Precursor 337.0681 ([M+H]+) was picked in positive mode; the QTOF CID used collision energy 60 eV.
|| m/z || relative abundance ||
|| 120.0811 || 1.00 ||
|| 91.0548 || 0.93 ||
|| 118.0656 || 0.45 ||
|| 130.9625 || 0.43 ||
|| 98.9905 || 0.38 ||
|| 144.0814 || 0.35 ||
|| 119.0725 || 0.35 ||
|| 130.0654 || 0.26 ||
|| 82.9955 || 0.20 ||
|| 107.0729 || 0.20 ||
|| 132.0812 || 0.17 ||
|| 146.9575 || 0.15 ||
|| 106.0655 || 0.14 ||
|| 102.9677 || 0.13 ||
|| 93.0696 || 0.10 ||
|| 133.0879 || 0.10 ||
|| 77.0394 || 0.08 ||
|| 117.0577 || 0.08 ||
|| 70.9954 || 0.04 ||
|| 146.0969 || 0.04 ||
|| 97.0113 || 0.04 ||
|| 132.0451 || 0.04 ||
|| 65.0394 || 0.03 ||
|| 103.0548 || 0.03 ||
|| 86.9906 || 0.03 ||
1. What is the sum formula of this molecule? C15H16N2O3S2
2. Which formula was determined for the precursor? C15H17N2O3S2+
3. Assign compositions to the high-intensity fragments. 120.0811 C8H10N+, 118.0656 C8H8N+, 91.0548 C7H7+
4. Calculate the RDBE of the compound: 9
5. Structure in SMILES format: Cc1ccc(N2CCC(NS(=O)(=O)c3cccs3)C2=O)cc1
